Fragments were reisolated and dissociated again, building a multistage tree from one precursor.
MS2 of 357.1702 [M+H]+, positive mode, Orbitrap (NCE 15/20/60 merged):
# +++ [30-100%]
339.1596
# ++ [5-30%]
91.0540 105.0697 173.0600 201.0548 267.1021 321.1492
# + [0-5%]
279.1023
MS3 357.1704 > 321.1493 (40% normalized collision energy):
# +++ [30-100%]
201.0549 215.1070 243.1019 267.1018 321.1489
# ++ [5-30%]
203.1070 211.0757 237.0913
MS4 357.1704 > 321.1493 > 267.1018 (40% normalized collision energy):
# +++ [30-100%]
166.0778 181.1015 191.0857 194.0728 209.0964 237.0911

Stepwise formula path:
C21H25O5+ -(H4O2)-> C21H21O3+ -(C4H6)-> C17H15O3+
Question: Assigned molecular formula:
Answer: C21H24O5
Question: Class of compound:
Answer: Phenylpropanoids and polyketides / Stilbenes
Question: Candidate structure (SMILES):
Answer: COc1cc(CCc2ccccc2)c(C(=O)O)c2c1CC(C(C)(C)O)O2
